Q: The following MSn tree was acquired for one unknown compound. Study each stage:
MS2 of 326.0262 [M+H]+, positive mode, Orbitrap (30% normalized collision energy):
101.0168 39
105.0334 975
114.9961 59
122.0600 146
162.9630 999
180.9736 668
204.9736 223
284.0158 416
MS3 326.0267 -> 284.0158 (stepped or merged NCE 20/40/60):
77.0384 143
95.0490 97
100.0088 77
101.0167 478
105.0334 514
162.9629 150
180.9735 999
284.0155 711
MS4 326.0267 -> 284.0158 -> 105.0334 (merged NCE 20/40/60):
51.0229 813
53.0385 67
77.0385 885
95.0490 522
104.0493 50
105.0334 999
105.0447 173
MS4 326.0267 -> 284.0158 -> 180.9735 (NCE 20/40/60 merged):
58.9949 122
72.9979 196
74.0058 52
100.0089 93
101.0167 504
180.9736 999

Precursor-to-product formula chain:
C12H12N3O4S2+ -(C2H2O)-> C10H10N3O3S2+ -(C3H5N3O2S2)-> C7H5O+
- Proposed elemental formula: C12H11N3O4S2
- Annotated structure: CC(=O)Nc1ncc(S(=O)(=O)NC(=O)c2ccccc2)s1
